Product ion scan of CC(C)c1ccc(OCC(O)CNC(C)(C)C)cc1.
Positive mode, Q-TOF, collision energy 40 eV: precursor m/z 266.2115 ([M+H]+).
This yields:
[74.060 ... 33.3 = C3H8NO+; 79.054 ... 18.6 = C6H7+; 91.054 ... 57.0 = C7H7+; 93.070 ... 20.5 = C7H9+; 105.070 ... 91.9 = C8H9+; 107.049 ... 56.4 = C7H7O+; 119.086 ... 62.5 = C9H11+; 121.065 ... 19.7 = C8H9O+; 121.101 ... 13.8 = C9H13+; 133.065 ... 100.0 = C9H9O+; 149.097 ... 44.9 = C10H13O+; 175.112 ... 33.4 = C12H15O+]
